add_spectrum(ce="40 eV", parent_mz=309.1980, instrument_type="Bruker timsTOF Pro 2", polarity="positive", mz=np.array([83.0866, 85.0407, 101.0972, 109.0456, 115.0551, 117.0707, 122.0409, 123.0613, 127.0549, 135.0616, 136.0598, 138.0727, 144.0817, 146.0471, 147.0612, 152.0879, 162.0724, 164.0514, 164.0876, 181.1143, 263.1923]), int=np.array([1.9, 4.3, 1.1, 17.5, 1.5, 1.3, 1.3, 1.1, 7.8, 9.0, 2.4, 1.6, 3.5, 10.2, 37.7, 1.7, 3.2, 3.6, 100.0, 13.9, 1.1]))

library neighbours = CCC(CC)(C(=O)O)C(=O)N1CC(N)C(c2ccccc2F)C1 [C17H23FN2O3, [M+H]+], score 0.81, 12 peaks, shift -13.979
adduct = [M+H]+
neutral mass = 308.1900
candidate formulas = C17H25FN2O2 (+2.3 ppm), C16H30ClFO2 (-3.6 ppm), C9H24N8O4 (-4.3 ppm), C10H22F2N8O (+7.3 ppm); 15 CHNOPSFCl formulas within 10 ppm
formula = C17H25FN2O2
fragments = 181.1143 C10H14FN2+; 164.0876 C10H11FN+; 164.0514 C9H7FNO+; 162.0724 C10H9FN+; 147.0612 C10H8F+; 135.0616 C9H8F+; 109.0456 C7H6F+; 85.0407 C3H5N2O+
diagnostic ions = 109.0456 = fluorobenzyl
groups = amide; alcohol; primary amine; benzene ring; pyrrolidine; aryl fluoride
smiles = CC(C)(CC)C(O)C(=O)N1CC(N)C(c2ccccc2F)C1
name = rac-1-[(3R,4S)-3-amino-4-(2-fluorophenyl)pyrrolidin-1-yl]-2-hydroxy-3,3-dimethylpentan-1-one
